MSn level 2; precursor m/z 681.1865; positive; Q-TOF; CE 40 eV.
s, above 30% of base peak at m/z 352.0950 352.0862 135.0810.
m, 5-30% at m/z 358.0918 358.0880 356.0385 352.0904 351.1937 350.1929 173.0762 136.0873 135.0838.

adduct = [2M+Na]+
formula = C17H13F2N3O2
smiles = COc1c(F)ccc(F)c1C(=O)Nc1cnn(-c2ccccc2)c1
